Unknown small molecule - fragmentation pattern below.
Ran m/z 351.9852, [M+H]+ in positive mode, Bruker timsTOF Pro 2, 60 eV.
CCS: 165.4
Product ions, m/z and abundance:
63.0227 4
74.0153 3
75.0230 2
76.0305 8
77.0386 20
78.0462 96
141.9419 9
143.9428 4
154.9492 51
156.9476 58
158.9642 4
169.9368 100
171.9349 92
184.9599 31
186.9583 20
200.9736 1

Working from [M+H]+: M = 351.9852 - 1.0073 = 350.9779 Da.
Allowing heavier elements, C11H14BrNO5S fits at +0.9 ppm (RDBE 5).
Proposed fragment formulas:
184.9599 C7H6BrO+, loss of C4H9NO4S
169.9368 C6H3BrO+, loss of C5H12NO4S
154.9492 C6H4Br+, loss of C5H11NO5S
141.9419 C5H3Br+, loss of C6H12NO5S
78.0462 C6H6+, loss of C5H9BrNO5S
77.0386 C6H5+, loss of C5H10BrNO5S; phenyl
76.0305 C6H4+, loss of C5H11BrNO5S
Which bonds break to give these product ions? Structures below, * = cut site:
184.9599 *c1cc(Br)cc(OC)c1
169.9368 *Oc1cc(*)cc(Br)c1
154.9492 *c1cc(*)cc(Br)c1
The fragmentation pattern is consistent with COc1cc(Br)cc(S(=O)(=O)N(C)CCC(=O)O)c1, formula C11H14BrNO5S.
